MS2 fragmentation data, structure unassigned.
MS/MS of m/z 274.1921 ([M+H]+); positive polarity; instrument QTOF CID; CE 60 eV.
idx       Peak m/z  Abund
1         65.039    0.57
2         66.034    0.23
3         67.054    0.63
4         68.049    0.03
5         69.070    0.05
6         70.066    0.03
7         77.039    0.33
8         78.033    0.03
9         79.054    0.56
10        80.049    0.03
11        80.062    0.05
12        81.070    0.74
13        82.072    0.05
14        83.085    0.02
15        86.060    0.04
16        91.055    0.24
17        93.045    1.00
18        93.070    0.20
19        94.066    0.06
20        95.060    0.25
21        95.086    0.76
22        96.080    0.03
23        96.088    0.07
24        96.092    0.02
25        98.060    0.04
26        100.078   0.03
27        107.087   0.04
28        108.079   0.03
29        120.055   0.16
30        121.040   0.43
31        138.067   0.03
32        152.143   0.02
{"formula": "C16H23N3O", "smiles": "Cc1ccc(C(=O)N2CCCC3(CCCCC3)C2)nn1"}
